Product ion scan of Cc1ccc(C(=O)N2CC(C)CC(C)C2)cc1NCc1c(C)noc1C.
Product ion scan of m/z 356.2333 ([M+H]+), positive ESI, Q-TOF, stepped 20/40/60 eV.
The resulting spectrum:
68.0496 10 [C4H6N+]
105.0575 5 [C7H7N+]
106.0647 3 [C7H8N+]
110.0601 31 [C6H8NO+]
131.0730 3 [C9H9N+]
132.0806 3 [C9H10N+]
133.0524 3 [C8H7NO+]
134.0595 3 [C8H8NO+]
215.1180 8 [C13H15N2O+]
243.1132 100 [C14H15N2O2+]
259.1800 2 [C16H23N2O+]
356.2336 41 [C21H30N3O2+]
